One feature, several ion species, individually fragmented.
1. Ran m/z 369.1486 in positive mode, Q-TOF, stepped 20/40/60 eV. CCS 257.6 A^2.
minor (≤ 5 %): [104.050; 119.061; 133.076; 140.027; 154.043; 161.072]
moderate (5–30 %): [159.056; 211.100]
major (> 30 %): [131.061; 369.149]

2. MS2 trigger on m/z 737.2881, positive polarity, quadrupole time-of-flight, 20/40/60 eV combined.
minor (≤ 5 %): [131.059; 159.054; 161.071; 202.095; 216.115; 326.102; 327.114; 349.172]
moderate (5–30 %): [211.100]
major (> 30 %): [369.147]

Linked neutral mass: 368.1413 from 369.1486 as [M+H]+; 368.1404 from 737.2881 as [2M+H]+
1. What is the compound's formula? C20H21ClN4O
2. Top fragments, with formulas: from the [M+H]+ precursor, 211.100 C11H16ClN2+, 159.056 C9H7N2O+, 133.076 C8H9N2+, 131.061 C8H7N2+, 104.050 C7H6N+
3. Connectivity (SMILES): O=C(Cc1c[nH]c2ncccc12)N1CCCN(c2ccccc2Cl)CC1
